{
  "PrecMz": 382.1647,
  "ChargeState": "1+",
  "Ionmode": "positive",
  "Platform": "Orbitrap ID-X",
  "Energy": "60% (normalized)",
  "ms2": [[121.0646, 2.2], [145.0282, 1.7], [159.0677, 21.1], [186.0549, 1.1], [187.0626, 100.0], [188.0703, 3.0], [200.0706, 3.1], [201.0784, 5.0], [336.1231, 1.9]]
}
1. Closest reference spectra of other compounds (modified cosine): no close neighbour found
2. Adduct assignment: [M+H]+
3. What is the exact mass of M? 381.1576
4. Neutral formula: C22H23NO5
5. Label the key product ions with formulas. 201.0784 C12H11NO2+; 200.0706 C12H10NO2+; 188.0703 C11H10NO2+; 187.0626 C11H9NO2+; 159.0677 C10H9NO+
6. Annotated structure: CCOCCn1ccc2c(OCC(=O)c3ccc(OC)cc3)cccc2c1=O
